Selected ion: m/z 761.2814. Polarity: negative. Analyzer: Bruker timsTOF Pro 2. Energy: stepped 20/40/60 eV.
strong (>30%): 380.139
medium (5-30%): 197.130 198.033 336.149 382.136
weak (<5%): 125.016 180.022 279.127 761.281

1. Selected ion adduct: [2M-H]-
2. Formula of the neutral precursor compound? C18H24ClN3O4
3. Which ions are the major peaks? 380.139 C18H23ClN3O4-; 336.149 C17H23ClN3O2-; 197.130 C10H17N2O2-
4. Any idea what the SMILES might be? CN(C)C(=O)N1CCC(C(=O)N(CC(=O)O)Cc2ccc(Cl)cc2)CC1
